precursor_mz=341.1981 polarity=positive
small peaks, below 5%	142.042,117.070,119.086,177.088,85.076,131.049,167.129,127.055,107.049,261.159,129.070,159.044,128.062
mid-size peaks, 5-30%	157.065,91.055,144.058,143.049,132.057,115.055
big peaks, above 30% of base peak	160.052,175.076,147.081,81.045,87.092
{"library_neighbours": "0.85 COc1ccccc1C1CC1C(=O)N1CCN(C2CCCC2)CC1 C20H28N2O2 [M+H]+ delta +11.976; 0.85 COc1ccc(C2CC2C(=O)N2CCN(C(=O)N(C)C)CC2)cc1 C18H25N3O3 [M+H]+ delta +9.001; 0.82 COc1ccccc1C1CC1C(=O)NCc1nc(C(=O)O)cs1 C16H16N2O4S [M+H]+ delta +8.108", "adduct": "[M+H]+", "formula": "C19H24N4O2", "fragments": "175.076 C11H11O2+, 160.052 C8H6N3O+, 157.065 C11H9O+, 147.081 C10H11O+, 143.049 C10H7O+, 91.055 C7H7+, 87.092 C4H11N2+, 81.045 C4H5N2+", "diagnostic_ions": "91.055 = benzyl/tropylium", "smiles": "COc1ccc(C2CC2C(=O)N2CCN(Cc3cn[nH]c3)CC2)cc1", "name": "rac-1-[(1R,2R)-2-(4-methoxyphenyl)cyclopropanecarbonyl]-4-[(1H-pyrazol-4-yl)methyl]piperazine", "instrument": "Bruker timsTOF Pro 2", "collision_energy": "40 eV", "ccs": "192.5"}
